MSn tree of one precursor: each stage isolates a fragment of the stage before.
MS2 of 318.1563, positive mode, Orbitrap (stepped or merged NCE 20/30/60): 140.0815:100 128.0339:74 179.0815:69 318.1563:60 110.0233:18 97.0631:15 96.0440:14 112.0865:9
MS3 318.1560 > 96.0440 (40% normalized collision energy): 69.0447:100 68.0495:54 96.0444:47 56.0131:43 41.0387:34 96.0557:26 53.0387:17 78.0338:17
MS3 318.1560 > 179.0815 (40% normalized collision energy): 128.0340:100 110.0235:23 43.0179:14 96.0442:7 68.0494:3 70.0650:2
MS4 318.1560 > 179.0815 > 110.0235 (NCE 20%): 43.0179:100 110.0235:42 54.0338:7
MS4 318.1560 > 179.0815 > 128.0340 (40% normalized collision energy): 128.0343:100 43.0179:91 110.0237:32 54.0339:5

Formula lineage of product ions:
C15H20N5O3+ -(C10H14N4O2)-> C5H6NO+
C15H20N5O3+ -(C6H9N3O)-> C9H11N2O2+ -(C4H7N)-> C5H4NO2+
{"adduct": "[M+H]+", "formula": "C15H19N5O3", "smiles": "Cc1cc(C(=O)N2CCC(Oc3cncc(N(C)C)n3)C2)no1"}
